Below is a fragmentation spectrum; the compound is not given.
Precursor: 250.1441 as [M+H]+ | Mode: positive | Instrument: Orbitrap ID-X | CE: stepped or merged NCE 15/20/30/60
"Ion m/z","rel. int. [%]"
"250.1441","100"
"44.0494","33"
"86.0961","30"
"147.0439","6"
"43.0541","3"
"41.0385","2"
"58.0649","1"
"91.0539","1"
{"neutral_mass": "249.1365", "precursor_ion": "C14H20NO3+", "formula": "C14H19NO3", "rdbe": "6", "class": "1-benzopyrans", "smiles": "CCCN1CCOC2c3cc(O)ccc3OCC21", "name": "(4aR,10bR)-rel-4-Propyl-2,3,4,4a,5,10b-hexahydrochromeno[4,3-b][1,4]oxazin-9-ol"}
